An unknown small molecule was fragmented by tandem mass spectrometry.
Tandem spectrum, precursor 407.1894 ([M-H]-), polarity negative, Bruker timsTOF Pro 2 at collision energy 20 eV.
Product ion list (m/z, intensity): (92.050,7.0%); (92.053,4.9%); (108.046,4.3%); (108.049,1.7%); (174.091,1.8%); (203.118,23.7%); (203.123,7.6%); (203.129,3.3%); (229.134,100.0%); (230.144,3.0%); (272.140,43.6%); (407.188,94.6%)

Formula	C23H25FN4O2
Smiles	C(=O)(Nc1ccccc1)C1CCCN(C(C)c2nc(-c3ccc(C)c(F)c3)no2)C1
